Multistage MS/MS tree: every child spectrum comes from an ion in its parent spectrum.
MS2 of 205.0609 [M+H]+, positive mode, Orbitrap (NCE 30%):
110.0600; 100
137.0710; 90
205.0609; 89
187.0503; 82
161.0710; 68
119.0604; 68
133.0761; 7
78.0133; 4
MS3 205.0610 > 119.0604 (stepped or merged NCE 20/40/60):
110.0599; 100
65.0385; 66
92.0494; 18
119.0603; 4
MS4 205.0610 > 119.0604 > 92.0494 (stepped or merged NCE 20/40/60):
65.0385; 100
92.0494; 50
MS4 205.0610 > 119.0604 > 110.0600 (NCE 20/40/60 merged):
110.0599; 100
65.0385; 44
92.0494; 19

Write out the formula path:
C10H9N2O3+ -(C3H2O3)-> C7H7N2+ -(CHN)-> C6H6N+
FORMULA: C10H8N2O3
SMILES: c1(=O)c(C(=O)O)cnc2ccc(C)cn12
